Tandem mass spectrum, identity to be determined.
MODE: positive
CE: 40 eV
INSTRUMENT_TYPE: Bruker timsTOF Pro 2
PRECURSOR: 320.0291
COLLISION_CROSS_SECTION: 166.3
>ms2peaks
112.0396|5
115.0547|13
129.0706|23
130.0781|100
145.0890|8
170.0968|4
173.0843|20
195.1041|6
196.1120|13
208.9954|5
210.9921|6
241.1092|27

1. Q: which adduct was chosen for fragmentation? [M+H-NH3]+
2. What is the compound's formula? C15H17BrN2O2
3. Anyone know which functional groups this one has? amide; benzene ring; aryl bromide
4. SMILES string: c1(C)cc2c(cc1Br)CN(C(=O)C1CC1C(N)=O)CC2
